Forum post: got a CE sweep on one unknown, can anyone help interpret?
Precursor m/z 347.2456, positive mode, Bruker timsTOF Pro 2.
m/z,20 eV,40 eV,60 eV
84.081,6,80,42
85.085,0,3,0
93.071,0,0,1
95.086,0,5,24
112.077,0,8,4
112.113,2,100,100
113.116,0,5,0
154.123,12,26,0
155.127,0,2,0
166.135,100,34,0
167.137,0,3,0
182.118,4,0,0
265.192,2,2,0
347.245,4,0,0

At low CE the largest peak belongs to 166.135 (C9H16N3+); by high CE, 112.113 (C7H14N+) is largest.
1. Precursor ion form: [M+H]+
2. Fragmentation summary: 166.135 C9H16N3+, 154.123 C9H16NO+, 112.113 C7H14N+, 95.086 C7H11+, 84.081 C5H10N+
3. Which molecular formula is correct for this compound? C19H30N4O2
4. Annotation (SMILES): CC(=O)NC1(C(=O)N2CCCC2Cn2cc(C)cn2)CCC(C)CC1
